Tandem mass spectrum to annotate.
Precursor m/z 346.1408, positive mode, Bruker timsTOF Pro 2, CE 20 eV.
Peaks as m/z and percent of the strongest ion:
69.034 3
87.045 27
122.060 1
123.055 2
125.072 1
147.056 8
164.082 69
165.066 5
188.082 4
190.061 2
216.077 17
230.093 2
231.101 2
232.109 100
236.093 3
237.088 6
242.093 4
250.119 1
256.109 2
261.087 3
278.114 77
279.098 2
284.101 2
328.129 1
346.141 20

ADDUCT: [M+H]+
FORMULA: C17H19N3O5
SMILES: O=C(Nc1ccc(OCc2noc(C3CC3)n2)cc1)C1COCCO1
